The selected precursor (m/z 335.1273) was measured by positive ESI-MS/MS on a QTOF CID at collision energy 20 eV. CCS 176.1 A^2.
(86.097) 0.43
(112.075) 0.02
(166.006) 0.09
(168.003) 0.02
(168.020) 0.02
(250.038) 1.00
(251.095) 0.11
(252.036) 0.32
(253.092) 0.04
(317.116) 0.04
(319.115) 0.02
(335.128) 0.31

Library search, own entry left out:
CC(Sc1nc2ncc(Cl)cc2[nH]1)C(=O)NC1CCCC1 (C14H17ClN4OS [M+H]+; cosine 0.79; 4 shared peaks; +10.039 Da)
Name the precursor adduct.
[M+H]+
Formula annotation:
C16H19ClN4O2
What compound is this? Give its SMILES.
Cc1noc(CNc2cc(Cl)ccc2C(=O)N2CCCCC2)n1
